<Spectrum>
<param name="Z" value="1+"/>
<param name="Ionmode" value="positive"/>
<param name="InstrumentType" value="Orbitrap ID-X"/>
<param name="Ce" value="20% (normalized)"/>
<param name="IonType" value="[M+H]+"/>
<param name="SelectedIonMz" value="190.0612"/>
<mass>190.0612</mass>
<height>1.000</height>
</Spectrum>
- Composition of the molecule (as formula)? C9H7N3O2
